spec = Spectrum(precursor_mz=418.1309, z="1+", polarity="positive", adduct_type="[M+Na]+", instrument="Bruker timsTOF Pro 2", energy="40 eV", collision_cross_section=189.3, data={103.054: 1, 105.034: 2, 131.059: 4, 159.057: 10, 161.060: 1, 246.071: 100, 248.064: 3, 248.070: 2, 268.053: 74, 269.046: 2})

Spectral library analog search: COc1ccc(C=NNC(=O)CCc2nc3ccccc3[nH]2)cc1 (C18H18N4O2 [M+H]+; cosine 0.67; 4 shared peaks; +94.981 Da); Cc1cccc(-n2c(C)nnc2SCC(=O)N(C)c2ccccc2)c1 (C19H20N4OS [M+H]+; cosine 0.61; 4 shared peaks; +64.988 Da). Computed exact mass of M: 395.1416. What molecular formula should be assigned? C20H21N5O2S. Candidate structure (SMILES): CCn1c(SCC(=O)NC(=O)NCc2ccccc2)nnc1-c1ccccc1.
